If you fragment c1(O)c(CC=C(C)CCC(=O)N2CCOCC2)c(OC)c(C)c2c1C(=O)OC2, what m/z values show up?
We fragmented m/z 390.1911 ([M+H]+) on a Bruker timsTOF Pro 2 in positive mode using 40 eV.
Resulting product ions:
S, >30%: 207.066
M, 5-30%: 88.076, 159.045, 184.134, 195.066, 285.113
W, <5%: 114.056, 177.055, 275.128, 303.124
Collision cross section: 185.5
